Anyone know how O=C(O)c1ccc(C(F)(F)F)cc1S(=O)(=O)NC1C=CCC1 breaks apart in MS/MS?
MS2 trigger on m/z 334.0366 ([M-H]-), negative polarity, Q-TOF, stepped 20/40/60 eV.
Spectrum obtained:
TALL [30-100%] at m/z 290.0469.
MEDIUM [5-30%] at m/z 160.0366, 145.0257, 190.9978.
SHORT [0-5%] at m/z 224.0052, 77.9641, 166.0659, 80.0500, 208.9895.
